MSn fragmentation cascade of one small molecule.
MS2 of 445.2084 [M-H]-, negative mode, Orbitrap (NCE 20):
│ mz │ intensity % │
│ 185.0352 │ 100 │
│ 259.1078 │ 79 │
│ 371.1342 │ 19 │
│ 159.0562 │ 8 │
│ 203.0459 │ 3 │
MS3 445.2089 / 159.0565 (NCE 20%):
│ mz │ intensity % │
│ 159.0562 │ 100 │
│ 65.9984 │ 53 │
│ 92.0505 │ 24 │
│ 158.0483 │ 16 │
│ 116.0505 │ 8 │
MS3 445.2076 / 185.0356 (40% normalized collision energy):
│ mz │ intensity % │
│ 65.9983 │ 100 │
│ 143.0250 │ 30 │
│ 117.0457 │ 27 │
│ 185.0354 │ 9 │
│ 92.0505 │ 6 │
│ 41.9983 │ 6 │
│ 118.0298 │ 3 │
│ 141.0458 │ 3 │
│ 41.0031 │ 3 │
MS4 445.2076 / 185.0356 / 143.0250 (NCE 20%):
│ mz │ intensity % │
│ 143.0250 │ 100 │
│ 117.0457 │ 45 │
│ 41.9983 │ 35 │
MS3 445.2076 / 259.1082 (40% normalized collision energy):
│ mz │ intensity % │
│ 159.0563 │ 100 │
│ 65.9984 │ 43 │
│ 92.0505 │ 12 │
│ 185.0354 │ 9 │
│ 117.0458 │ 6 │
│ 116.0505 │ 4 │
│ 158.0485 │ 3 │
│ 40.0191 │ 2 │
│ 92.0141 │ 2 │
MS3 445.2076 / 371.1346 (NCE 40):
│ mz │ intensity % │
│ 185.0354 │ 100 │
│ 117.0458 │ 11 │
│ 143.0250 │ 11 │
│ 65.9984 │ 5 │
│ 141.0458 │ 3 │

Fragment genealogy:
C22H29N4O6-, minus C13H22N2O5 gives C9H7N2O-
C22H29N4O6-, minus C12H24N2O4 gives C10H5N2O2-, minus C2H2O gives C8H3N2O-
C22H29N4O6-, minus C8H14N2O3 gives C14H15N2O3-
C22H29N4O6-, minus C4H10O gives C18H19N4O5-
- Neutral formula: C22H30N4O6
- Canonical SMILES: CC(C)(C)OC(=O)Nc1ccc(-c2cc(C(=O)NCCCCCCC(=O)NO)no2)cc1
